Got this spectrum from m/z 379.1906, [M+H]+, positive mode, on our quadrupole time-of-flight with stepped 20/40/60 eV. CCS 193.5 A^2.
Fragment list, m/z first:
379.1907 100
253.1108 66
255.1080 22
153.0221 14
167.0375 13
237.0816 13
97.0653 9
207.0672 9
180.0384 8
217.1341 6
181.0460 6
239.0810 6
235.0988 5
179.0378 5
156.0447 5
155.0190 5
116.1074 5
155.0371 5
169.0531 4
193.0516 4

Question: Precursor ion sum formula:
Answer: C19H28ClN4O2+
Question: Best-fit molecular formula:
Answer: C19H27ClN4O2
Question: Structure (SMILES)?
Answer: CC(C)(C)c1nc(CNc2cc(Cl)ccc2N2CCC(CO)CC2)no1
